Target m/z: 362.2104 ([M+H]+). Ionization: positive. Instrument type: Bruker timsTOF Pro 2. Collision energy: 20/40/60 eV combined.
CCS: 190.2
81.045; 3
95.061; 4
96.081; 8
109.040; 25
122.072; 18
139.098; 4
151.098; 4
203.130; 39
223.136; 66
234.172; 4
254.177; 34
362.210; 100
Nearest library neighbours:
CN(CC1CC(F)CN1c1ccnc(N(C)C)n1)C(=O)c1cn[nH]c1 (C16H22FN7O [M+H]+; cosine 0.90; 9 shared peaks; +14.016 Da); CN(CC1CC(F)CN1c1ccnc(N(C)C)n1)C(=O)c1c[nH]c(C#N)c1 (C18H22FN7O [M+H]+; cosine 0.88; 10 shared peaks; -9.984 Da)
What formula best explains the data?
C17H24FN7O
Determine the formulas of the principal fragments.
254.177 C12H21FN5+; 223.136 C11H16FN4+; 151.098 C7H11N4+; 109.040 C5H5N2O+; 96.081 C6H10N+
Elucidated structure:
Cc1nc(C(=O)N(C)CC2CC(F)CN2c2ccnc(N(C)C)n2)c[nH]1
